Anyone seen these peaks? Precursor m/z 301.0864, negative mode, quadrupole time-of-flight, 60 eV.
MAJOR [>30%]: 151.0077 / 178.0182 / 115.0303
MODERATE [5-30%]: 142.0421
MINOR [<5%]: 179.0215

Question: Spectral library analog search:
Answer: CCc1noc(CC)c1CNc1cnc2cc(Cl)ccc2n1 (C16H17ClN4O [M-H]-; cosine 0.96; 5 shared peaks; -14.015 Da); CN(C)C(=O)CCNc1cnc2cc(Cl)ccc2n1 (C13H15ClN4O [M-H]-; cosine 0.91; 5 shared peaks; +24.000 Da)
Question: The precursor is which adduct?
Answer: [M-H]-
Question: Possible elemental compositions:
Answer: C15H15ClN4O (+0.8 ppm), C10H15ClF4N4 (+5.1 ppm), C16H10N6O (+6.8 ppm), C12H15FN2O6 (+7.5 ppm), C8H20ClN4O4P (+8.6 ppm); 57 CHNOPSFCl formulas within 10 ppm
Question: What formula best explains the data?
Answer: C15H15ClN4O
Question: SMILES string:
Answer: Cc1noc(C)c1C(C)Nc1cnc2cc(Cl)ccc2n1
